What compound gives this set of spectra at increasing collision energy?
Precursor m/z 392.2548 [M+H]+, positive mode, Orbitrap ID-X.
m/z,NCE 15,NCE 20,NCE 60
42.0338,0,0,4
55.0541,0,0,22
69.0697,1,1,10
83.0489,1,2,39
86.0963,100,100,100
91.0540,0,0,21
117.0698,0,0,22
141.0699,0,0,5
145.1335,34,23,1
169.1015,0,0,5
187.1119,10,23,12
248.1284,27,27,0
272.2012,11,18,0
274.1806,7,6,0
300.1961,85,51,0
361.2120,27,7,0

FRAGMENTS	361.2120 C20H29N2O4+, 300.1961 C19H26NO2+, 272.2012 C18H26NO+, 248.1284 C14H18NO3+, 187.1119 C13H15O+, 145.1335 C7H17N2O+, 117.0698 C9H9+, 91.0540 C7H7+
FORMULA	C21H33N3O4
SMILES	CNC(=O)C(NC(=O)C(CCCc1ccccc1)C(C)N(O)C=O)C(C)(C)C
